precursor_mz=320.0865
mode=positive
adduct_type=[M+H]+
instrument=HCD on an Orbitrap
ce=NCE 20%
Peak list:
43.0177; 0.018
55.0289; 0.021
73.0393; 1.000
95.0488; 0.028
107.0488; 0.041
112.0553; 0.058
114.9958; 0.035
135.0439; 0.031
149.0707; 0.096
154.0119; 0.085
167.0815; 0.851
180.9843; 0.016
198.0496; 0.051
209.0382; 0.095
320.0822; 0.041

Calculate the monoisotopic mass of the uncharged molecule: 319.0791. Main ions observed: 209.0382 C9H9N2O2S+; 198.0496 C8H9FN3S+; 167.0815 C8H11N2O2+; 154.0119 C7H5FNS+; 149.0707 C8H9N2O+; 112.0553 C6H7FN+; 107.0488 C7H7O+; 73.0393 C2H5N2O+. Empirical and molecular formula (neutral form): C15H14FN3O2S. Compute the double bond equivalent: 10. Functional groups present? amide, aniline nitrogen, benzene ring, aryl fluoride. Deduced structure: O=C(COc1ccccc1)NNC(=S)Nc1ccc(F)cc1.
